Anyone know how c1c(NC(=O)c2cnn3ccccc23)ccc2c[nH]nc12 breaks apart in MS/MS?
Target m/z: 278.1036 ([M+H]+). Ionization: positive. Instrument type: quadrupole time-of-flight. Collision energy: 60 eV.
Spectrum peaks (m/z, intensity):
peak_mz|int|annotation
63.0229|0.02|
78.0347|0.08|
80.0501|0.03|
89.0390|0.03|
90.0345|0.80|
107.0612|0.03|
117.0453|0.72|C7H5N2+
134.0719|0.03|C7H8N3+
145.0401|1.00|C8H5N2O+
